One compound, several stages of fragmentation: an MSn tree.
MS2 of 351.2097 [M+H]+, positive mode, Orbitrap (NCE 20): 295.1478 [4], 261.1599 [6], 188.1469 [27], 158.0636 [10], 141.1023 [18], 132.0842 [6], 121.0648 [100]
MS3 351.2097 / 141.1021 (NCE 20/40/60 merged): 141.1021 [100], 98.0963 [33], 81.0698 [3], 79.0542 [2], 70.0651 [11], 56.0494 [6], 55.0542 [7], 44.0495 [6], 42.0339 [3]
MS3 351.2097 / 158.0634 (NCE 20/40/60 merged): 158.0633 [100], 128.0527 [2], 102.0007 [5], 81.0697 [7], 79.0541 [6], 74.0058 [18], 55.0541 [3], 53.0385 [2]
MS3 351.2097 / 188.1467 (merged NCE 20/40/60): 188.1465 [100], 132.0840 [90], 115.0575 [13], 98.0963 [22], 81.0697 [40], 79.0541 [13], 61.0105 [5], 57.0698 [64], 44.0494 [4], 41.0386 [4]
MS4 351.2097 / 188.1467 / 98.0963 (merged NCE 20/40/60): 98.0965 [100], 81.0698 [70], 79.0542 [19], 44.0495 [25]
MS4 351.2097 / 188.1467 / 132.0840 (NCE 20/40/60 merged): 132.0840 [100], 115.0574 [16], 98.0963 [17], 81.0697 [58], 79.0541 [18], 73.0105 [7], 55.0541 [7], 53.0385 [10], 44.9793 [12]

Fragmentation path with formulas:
C19H31N2O2S+, minus C12H18OS gives C7H13N2O+
C19H31N2O2S+, minus C12H19NO gives C7H12NOS+
C19H31N2O2S+, minus C9H9NO2 gives C10H22NS+, minus C4H10S gives C6H12N+
C19H31N2O2S+, minus C9H9NO2 gives C10H22NS+, minus C4H8 gives C6H14NS+
FORMULA	C19H30N2O2S
SMILES	COc1ccc(CNC(=O)N2CCCCC2CSC(C)(C)C)cc1
